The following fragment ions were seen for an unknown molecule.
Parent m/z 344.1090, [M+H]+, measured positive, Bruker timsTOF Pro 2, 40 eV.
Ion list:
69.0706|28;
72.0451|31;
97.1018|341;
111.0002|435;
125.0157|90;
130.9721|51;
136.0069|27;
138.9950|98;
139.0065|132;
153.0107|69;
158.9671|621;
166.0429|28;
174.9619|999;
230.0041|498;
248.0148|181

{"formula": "C16H22ClNO3S", "smiles": "CC1CCCCC1N(C)C(=O)CS(=O)(=O)c1ccccc1Cl", "name": "2-(2-chlorobenzenesulfonyl)-N-methyl-N-(2-methylcyclohexyl)acetamide"}
